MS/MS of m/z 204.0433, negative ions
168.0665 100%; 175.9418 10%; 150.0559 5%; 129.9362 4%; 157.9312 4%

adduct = [M+Cl]-
neutral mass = 169.0739
candidate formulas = C8H11NO3 (0.0 ppm), C6H13F2NS (+1.3 ppm)
formula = C8H11NO3
fragments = 168.0665 C8H10NO3-, 150.0559 C8H8NO2-
neutral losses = ClH (hydrogen chloride) to 168.0665
rdbe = 4
class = Pyridoxines
groups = alcohol; pyridine
smiles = Cc1ncc(CO)c(CO)c1O
name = pyridoxine
instrument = Orbitrap ID-X
collision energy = 15% (normalized)
